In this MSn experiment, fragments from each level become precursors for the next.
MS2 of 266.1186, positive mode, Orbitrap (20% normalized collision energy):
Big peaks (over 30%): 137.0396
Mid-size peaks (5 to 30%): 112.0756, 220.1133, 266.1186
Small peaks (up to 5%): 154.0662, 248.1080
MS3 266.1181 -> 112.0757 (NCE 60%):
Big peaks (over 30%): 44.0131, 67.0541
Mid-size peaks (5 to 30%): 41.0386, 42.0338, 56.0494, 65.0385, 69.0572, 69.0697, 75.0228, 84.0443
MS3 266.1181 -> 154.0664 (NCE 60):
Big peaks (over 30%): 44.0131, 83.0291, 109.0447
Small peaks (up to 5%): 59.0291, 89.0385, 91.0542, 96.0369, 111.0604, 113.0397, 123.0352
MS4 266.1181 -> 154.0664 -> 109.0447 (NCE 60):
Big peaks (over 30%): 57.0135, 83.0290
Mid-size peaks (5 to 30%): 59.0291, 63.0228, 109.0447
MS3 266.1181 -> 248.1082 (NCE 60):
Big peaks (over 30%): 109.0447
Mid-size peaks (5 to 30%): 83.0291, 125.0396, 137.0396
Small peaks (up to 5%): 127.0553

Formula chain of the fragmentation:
C14H17FNO3+ -(C8H7FO2)-> C6H10NO+
C14H17FNO3+ -(C6H8O2)-> C8H9FNO+ -(CH3NO)-> C7H6F+
C14H17FNO3+ -(H2O)-> C14H15FNO2+
ADDUCT	[M+H]+
FORMULA	C14H16FNO3
SMILES	Cc1ccc(F)cc1C(=O)NC1CCC(C(=O)O)C1
